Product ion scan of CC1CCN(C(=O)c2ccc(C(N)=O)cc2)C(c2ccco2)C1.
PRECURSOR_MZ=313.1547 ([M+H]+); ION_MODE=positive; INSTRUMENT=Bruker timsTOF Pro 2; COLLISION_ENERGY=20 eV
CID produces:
(81.0340 0.03)
(131.0862 0.03)
(148.0398 1.00)
(149.0969 0.60)
(165.0667 0.12)
(177.0666 0.03)
(245.1293 0.59)
(313.1549 0.08)
CCS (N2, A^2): 176.9
